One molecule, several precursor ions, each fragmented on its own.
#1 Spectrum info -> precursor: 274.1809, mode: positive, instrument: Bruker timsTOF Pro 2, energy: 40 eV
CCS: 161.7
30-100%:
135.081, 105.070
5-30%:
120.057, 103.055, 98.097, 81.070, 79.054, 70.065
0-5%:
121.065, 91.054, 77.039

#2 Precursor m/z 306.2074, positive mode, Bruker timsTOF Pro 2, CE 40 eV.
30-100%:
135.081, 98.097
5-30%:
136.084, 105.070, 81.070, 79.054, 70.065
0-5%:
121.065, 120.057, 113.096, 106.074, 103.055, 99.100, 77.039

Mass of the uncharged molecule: 305.1998 from 274.1809 as [M+H-CH3OH]+, 305.2001 from 306.2074 as [M+H]+.
{"formula": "C18H27NO3", "fragments": "from the [M+H]+ precursor, 135.081 C9H11O+, 105.070 C8H9+, 98.097 C6H12N+, 81.070 C6H9+, 70.065 C4H8N+", "smiles": "COc1ccccc1C(C)CC(=O)NC(C)C1(OC)CCC1"}
